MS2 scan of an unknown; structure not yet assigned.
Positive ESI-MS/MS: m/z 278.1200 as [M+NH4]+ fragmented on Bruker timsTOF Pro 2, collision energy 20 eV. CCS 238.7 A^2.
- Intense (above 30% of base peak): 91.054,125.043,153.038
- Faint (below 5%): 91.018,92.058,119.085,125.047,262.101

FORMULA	C15H16O2S
SMILES	Cc1ccc(S(=O)(=O)Cc2ccccc2)c(C)c1
